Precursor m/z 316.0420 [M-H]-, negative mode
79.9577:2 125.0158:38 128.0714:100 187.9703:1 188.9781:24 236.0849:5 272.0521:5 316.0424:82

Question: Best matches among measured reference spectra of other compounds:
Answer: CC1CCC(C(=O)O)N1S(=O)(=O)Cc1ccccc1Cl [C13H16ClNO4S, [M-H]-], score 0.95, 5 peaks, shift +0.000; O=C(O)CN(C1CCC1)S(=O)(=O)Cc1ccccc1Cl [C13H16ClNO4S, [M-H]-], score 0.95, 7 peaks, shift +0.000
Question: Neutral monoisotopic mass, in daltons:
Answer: 317.0489
Question: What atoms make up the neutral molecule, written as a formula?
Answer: C13H16ClNO4S
Question: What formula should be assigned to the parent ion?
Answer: C13H15ClNO4S-
Question: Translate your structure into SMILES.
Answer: O=C(O)C1CCCCN1S(=O)(=O)Cc1ccccc1Cl
Question: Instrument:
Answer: Bruker timsTOF Pro 2
Question: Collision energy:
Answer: stepped 20/40/60 eV
Question: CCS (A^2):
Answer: 166.5
